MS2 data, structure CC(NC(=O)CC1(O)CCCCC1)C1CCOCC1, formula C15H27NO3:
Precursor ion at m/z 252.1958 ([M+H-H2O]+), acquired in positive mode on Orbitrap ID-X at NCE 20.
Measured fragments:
strong (>30%): 95.0850 [C7H11+] 97.1007 [C7H13+] 113.0956 [C7H13O+] 130.1222 [C7H16NO+] 252.1957 [C15H26NO2+]
medium (5-30%): 58.0648 [C3H8N+] 69.0695 [C5H9+] 81.0695 [C6H9+] 123.0800 [C8H11O+] 140.1066 [C8H14NO+] 156.1014 [C8H14NO2+]
weak (<5%): 55.0540 [C4H7+] 71.0487 [C4H7O+]
